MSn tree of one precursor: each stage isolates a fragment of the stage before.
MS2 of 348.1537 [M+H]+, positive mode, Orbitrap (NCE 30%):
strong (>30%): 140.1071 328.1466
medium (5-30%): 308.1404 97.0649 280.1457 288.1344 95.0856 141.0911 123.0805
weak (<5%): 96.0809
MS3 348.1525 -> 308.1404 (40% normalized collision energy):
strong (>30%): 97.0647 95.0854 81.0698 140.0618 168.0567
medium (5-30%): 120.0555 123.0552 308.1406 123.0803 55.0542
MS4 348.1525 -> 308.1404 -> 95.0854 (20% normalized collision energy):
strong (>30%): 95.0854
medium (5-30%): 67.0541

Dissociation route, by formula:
C15H21F3N3O3+ -(F2H2)-> C15H19FN3O3+ -(C8H8FN3O3)-> C7H11+
1. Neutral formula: C15H20F3N3O3
2. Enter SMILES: Cn1cc(CC(=O)N2CCCC(CCC(=O)O)C2)c(C(F)(F)F)n1
